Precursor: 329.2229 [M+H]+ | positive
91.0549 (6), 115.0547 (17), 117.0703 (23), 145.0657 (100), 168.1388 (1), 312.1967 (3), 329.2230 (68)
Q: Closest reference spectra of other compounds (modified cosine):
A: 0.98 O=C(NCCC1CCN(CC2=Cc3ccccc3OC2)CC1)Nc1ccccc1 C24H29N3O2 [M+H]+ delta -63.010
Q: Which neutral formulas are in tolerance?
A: C20H28N2O2 (+1.7 ppm), C18H33O3P (-3.4 ppm), C17H32ClF3 (+3.5 ppm); 19 CHNOPSFCl formulas within 10 ppm
Q: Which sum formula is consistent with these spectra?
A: C20H28N2O2
Q: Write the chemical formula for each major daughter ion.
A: 312.1967 C20H26NO2+, 145.0657 C10H9O+, 117.0703 C9H9+, 115.0547 C9H7+, 91.0549 C7H7+
Q: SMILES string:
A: NC1CCOC(C2CCN(C(=O)c3ccc4c(c3)CCC4)CC2)C1
Q: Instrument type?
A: Bruker timsTOF Pro 2
Q: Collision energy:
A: stepped 20/40/60 eV
Q: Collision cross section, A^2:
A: 187.1
